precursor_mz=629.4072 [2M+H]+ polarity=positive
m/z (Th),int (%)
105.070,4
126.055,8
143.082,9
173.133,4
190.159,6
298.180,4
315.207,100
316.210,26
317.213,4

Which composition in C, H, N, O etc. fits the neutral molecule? C19H26N2O2. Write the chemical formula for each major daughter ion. 315.207 C19H27N2O2+; 190.159 C13H20N+; 173.133 C13H17+; 143.082 C6H11N2O2+; 126.055 C6H8NO2+. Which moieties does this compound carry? amide, lactam, benzene ring. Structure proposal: Cc1cccc(C2(CNC(=O)C3CCNC(=O)C3)CCCC2)c1. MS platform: Bruker timsTOF Pro 2. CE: 40 eV. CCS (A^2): 255.7.
